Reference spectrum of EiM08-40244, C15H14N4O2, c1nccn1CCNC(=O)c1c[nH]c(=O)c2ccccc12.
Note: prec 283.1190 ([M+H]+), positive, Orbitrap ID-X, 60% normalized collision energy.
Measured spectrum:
69.0446 5 C3H5N2+
89.0386 6
117.0335 3
128.0495 4 C9H6N+
144.0444 15 C9H6NO+
162.0550 6
171.0556 4 C10H7N2O+
172.0394 100 C10H6NO2+
188.0708 2
198.0551 6 C12H8NO2+
215.0818 17 C12H11N2O2+
